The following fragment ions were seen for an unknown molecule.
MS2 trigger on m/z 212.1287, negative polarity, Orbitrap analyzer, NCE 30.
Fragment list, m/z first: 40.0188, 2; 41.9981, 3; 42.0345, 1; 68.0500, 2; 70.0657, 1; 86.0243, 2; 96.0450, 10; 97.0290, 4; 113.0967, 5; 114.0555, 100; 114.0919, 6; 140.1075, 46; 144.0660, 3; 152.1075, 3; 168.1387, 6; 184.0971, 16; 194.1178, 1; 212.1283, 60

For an [M-H]- ion, the uncharged species has mass 212.1287 + 1.0073 = 213.1360 Da.
At 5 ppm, C11H19NO3 stands as the lone formula (error -2.4 ppm, RDBE 3).
Interpreting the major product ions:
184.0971 C9H14NO3-, loss of ethylene (C2H4)
168.1387 C10H18NO-, loss of carbon dioxide (CO2)
140.1075 C8H14NO-, loss of C3H4O2
114.0919 C6H12NO-, loss of C5H6O2
114.0555 C5H8NO2-, loss of C6H10O
97.0290 C5H5O2-, loss of C6H13NO
96.0450 C5H6NO-, loss of C6H12O2
Explained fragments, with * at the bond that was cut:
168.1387 *C1(NC(=O)C(C)C(C)C)CCC1
114.0919 *NC(=O)C(C)C(C)C
114.0555 *NC1(C(=O)O)CCC1
97.0290 *C1(C(=O)O)CCC1
Our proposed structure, CC(C)C(C)C(=O)NC1(C(=O)O)CCC1, matches the formula C11H19NO3.
